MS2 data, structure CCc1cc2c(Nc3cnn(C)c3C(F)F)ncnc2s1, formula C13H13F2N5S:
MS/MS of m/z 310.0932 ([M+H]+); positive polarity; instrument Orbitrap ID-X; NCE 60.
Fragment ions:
DOMINANT, > 30 %: m/z 228.0461 [C11H8N4S+] / 242.0491 [C11H8N5S+] / 255.0570 [C12H9N5S+] / 270.0805 [C13H12N5S+]
INTERMEDIATE, 5–30 %: m/z 81.0443 [C4H5N2+] / 133.0504 / 136.0213 / 188.0268 / 215.0384 [C10H7N4S+] / 227.0373 [C11H7N4S+] / 243.0697 [C12H11N4S+] / 254.0494 [C12H8N5S+]
MINOR, ≤ 5 %: m/z 79.0208 / 236.0927
